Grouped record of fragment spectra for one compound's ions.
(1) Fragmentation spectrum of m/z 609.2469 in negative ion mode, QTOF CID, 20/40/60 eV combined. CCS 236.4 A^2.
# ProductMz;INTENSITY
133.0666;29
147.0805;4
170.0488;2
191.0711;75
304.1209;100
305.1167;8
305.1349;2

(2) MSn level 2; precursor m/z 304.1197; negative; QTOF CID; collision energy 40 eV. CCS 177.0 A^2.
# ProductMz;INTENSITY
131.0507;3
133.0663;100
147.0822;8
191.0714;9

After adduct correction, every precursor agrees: 305.1271 from 609.2469 as [2M-H]-, 305.1270 from 304.1197 as [M-H]-.
Q: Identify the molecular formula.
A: C16H19NO5
Q: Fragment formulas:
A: from the [2M-H]- precursor, 304.1209 C16H18NO5-, 191.0711 C11H11O3-, 147.0805 C10H11O-, 133.0666 C9H9O-
Q: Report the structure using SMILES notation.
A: O=C(O)C1COCCN1C(=O)COc1ccc2c(c1)CCC2
